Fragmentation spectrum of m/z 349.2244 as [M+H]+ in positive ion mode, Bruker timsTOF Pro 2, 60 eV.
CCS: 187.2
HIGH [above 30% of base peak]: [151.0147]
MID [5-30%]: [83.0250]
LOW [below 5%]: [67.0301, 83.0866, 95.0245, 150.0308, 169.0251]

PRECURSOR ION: C18H29N4O3+
FORMULA: C18H28N4O3
RDBE: 7
GROUPS: amide; pyrrolidine; pyrazole
SMILES: Cn1nc(C(=O)N2CCCC2(C)C)c(O)c1C(=O)N1CCCC1(C)C
